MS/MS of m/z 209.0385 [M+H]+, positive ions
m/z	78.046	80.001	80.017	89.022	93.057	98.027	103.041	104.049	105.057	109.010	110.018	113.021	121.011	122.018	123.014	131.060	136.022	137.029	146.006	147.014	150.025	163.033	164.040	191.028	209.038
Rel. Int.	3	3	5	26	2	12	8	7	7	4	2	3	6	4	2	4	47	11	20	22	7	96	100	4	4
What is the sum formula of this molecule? C9H8N2O2S. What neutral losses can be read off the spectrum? CH2O2 (formic acid (or H2O + CO)) to 163.033. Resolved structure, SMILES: Nc1nc2ccc(CC(=O)O)cc2s1. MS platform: Orbitrap ID-X. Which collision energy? NCE 60.
